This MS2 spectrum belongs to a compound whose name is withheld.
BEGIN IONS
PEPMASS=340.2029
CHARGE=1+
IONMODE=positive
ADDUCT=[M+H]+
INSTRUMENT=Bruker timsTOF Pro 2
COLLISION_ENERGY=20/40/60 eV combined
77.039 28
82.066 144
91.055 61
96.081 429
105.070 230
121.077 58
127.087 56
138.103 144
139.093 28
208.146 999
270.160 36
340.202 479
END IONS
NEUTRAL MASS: 339.1947
PRECURSOR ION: C20H26N3O2+
FORMULA: C20H25N3O2
SMILES: CC(C)c1nnc(C23CCC2CCN3C(=O)CCc2ccccc2)o1
